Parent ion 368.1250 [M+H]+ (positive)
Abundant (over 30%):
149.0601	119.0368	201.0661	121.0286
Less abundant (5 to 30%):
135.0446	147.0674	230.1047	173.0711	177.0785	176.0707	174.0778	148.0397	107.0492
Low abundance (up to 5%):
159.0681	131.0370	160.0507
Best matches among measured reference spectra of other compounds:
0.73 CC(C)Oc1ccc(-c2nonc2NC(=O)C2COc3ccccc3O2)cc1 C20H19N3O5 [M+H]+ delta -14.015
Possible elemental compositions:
C18H23FNO2PS (+1.7 ppm), C19H17N3O5 (+2.5 ppm), C10H24Cl2FN5O4 (-3.3 ppm), C13H23Cl2F4N3 (-7.6 ppm); 102 CHNOPSFCl formulas within 10 ppm
Provide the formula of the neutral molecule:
C19H17N3O5
Write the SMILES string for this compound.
CCOc1ccc(-c2nonc2NC(=O)C2COc3ccccc3O2)cc1
Annotated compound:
N-[4-(4-ethoxyphenyl)-1,2,5-oxadiazol-3-yl]-2,3-dihydro-1,4-benzodioxine-2-carboxamide
Instrument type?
Bruker timsTOF Pro 2
Collision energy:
40 eV
Collision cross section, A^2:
180.9
